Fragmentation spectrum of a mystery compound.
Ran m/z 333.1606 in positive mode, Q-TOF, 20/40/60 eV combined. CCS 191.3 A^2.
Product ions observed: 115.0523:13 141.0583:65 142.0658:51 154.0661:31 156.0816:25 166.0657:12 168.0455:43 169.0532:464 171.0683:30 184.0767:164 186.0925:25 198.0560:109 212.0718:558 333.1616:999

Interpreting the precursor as [M+H]+ gives M = 333.1606 - 1.0073, i.e. 332.1533 Da.
A 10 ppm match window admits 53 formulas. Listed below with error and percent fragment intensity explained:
C18H21FN2O3 -0.9 ppm, 97%
C21H20N2O2 +2.5 ppm, 97%
C11H18F2N8O2 +3.7 ppm, 86%
C18H24N2O2S -7.6 ppm, 97%
Parsimony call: C21H20N2O2 (+2.5 ppm, RDBE 13) beats C18H21FN2O3, which covers the fragments equally but needs more heteroatom kinds.
Consistent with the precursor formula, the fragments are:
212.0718 C13H10NO2+, loss of C8H11N
198.0560 C12H8NO2+, loss of C9H13N
184.0767 C12H10NO+, loss of C9H11NO
169.0532 C11H7NO+, loss of C10H14NO
168.0455 C11H6NO+, loss of C10H15NO
154.0661 C11H8N+, loss of C10H13NO2
142.0658 C10H8N+, loss of C11H13NO2
141.0583 C10H7N+, loss of C11H14NO2
Structural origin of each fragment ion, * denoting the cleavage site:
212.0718 *C(=O)c1ccc(OC)c(-c2ccccn2)c1
198.0560 *Oc1ccc(C(*)=O)cc1-c1ccccn1
184.0767 *c1ccc(OC)c(-c2ccccn2)c1
169.0532 *Oc1ccc(*)cc1-c1ccccn1
Best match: COc1ccc(C(=O)Nc2cc(C)cc(C)c2)cc1-c1ccccn1 [C21H20N2O2]
